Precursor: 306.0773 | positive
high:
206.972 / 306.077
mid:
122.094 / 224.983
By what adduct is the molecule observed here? [M+Na]+. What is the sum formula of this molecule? C13H17NO4S. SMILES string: CC1CCCCN1S(=O)(=O)c1ccccc1C(=O)O. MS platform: Orbitrap ID-X. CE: NCE 20.
